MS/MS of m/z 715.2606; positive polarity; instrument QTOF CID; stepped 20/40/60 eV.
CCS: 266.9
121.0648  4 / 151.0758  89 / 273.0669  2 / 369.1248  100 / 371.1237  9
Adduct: [2M+Na]+
Formula: C18H22N2O3S
Fragments: 151.0758 C9H11O2+; 121.0648 C8H9O+
Diagnostic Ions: 121.0648 = methoxybenzyl
Smiles: COc1ccc(CN(C(=O)CC2CCC2)c2nccs2)c(OC)c1
